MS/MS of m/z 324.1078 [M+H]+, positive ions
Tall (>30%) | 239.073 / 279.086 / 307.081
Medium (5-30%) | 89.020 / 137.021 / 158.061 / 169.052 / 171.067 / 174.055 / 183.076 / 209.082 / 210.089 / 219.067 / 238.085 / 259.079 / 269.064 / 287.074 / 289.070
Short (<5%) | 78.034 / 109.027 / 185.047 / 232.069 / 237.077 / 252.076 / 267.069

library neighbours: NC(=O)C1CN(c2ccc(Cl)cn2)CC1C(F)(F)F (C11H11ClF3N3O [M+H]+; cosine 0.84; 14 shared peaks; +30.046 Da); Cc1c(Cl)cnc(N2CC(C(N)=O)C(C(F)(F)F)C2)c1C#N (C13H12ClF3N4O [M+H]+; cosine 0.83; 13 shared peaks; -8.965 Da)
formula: C14H12F3N5O
neutral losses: H3N (ammonia) to 307.081, CH3NO (formamide (or NH3 + CO)) to 279.086
rdbe: 10
smiles: N#Cc1c(N2CC(C(N)=O)C(C(F)(F)F)C2)nc2ccccn12
instrument: Bruker timsTOF Pro 2
collision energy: 40 eV
